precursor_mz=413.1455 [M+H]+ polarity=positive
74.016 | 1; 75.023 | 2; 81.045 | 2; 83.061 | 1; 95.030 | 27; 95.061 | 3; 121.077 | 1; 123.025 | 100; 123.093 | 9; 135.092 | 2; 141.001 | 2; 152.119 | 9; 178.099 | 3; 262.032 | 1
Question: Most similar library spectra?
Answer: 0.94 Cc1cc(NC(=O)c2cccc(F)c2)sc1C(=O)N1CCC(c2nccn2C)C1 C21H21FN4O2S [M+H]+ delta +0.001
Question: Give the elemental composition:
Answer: C21H21FN4O2S
Question: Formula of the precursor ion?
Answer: C21H22FN4O2S+
Question: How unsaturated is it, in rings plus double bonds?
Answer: 13
Question: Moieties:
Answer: amide; benzene ring; piperidine; thiophene; imidazole; aryl fluoride
Question: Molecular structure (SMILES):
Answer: Cc1cc(NC(=O)c2cccc(F)c2)sc1C(=O)N1CCCC(c2ncc[nH]2)C1
Question: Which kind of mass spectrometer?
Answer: Bruker timsTOF Pro 2
Question: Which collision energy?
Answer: 60 eV
Question: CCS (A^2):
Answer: 205.7
